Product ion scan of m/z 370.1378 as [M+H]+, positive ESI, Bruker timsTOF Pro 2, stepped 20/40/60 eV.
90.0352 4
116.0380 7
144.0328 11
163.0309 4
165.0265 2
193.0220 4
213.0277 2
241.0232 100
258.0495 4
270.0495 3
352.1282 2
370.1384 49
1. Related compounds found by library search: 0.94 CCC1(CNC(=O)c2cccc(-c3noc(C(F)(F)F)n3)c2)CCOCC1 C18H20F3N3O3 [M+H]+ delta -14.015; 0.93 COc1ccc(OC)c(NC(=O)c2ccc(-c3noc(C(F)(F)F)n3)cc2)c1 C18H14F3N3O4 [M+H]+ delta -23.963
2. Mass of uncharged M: 369.1300
3. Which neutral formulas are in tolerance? C17H18F3N3O3 (+1.3 ppm), C13H20N7O4P (-2.5 ppm), C16H23ClF3NO3 (-3.6 ppm), C20H17F2N3O2 (+4.4 ppm), C12H24F4NO5P (-6.2 ppm); 94 CHNOPSFCl formulas within 10 ppm
4. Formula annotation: C17H18F3N3O3
5. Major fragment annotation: 270.0495 C11H7F3N3O2+, 258.0495 C10H7F3N3O2+, 241.0232 C10H4F3N2O2+
6. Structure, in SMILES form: CC1(CNC(=O)c2cccc(-c3noc(C(F)(F)F)n3)c2)CCOCC1
